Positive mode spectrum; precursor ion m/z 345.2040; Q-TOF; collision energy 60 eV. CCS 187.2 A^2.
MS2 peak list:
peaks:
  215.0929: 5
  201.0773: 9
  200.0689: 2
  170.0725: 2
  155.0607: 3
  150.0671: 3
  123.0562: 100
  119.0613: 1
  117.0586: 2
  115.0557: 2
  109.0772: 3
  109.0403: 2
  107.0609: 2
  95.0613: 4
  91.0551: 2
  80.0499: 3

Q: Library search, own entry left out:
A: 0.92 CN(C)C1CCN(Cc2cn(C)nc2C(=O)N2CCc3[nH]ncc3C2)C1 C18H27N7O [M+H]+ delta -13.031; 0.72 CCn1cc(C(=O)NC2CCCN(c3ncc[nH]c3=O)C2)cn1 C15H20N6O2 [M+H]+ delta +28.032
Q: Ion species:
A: [M+H]+
Q: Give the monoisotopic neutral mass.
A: 344.1961
Q: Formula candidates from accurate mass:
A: C14H25FN6O3 (-1.4 ppm), C17H24N6O2 (+1.9 ppm), C13H29FN2O7 (+2.5 ppm), C16H29ClN4O2 (-3.4 ppm), C17H26F6 (+8.3 ppm); 39 CHNOPSFCl formulas within 10 ppm
Q: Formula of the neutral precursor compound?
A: C17H24N6O2
Q: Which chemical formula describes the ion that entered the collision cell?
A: C17H25N6O2+
Q: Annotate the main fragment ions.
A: 215.0929 C11H11N4O+; 201.0773 C10H9N4O+; 150.0671 C7H8N3O+; 123.0562 C6H7N2O+; 95.0613 C5H7N2+
Q: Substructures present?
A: amide; methoxy; tertiary amine; pyrrolidine; pyrazole
Q: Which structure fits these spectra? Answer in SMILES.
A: COC1CCN(Cc2cn(C)nc2C(=O)N2CCc3[nH]ncc3C2)C1
